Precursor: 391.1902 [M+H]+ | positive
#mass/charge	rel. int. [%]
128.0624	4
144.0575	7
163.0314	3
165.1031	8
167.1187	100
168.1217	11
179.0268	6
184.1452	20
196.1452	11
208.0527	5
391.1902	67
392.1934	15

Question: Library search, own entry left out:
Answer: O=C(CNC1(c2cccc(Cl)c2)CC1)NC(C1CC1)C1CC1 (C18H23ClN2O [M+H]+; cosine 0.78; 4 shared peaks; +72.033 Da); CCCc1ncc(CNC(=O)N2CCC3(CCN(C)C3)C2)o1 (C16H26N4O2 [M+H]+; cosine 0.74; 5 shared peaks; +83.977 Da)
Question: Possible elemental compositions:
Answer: C20H27ClN4O2 (+1.7 ppm), C12H31ClN6O4S (+3.4 ppm), C14H27F4N4O2P (+5.5 ppm), C20H32F2OS2 (-8.6 ppm); 101 CHNOPSFCl formulas within 10 ppm
Question: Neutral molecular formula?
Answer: C20H27ClN4O2
Question: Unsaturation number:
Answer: 9
Question: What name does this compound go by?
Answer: rac-(3R,4S)-4-(4-chlorophenyl)-N-(2-{3-oxo-octahydroimidazo[1,5-a]pyridin-2-yl}ethyl)pyrrolidine-3-carboxamide
Question: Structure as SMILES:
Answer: O=C(NCCN1CC2CCCCN2C1=O)C1CNCC1c1ccc(Cl)cc1
Question: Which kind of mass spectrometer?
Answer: Bruker timsTOF Pro 2
Question: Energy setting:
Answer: 20/40/60 eV combined
Question: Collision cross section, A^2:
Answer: 194.9
